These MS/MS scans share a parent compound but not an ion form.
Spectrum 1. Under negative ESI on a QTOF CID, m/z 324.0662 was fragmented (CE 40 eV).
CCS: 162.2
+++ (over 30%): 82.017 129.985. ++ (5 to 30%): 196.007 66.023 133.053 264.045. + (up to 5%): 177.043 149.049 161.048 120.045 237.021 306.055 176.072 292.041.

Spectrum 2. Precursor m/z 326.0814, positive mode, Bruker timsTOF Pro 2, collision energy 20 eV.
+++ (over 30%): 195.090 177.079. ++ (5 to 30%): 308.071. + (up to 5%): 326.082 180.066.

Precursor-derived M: 325.0735 from 324.0662 as [M-H]-; 325.0741 from 326.0814 as [M+H]+.
Question: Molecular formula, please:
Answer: C13H15N3O5S
Question: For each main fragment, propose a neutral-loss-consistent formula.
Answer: from the [M+H]+ precursor, 308.071 C13H14N3O4S+, 180.066 C9H10NO3+, 177.079 C10H11NO2+
Question: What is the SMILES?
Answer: COc1ccc(CCC(=O)O)cc1NS(=O)(=O)c1c[nH]cn1
